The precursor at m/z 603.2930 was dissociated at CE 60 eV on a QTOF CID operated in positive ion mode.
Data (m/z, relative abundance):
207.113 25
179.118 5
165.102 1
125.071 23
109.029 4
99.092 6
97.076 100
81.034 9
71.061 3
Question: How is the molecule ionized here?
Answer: [2M+H]+
Question: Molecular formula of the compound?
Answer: C16H19N3O3
Question: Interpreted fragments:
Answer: 207.113 C11H15N2O2+, 179.118 C10H15N2O+, 125.071 C6H9N2O+, 109.029 C6H5O2+, 99.092 C5H11N2+, 97.076 C5H9N2+, 81.034 C5H5O+
Question: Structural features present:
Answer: amide; secondary amine; pyridine; piperazine; furan
Question: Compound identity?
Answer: 1-{[5-(3-methylpiperazine-1-carbonyl)furan-2-yl]methyl}-1,2-dihydropyridin-2-one
Question: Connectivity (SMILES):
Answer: CC1CN(C(=O)c2ccc(Cn3ccccc3=O)o2)CCN1
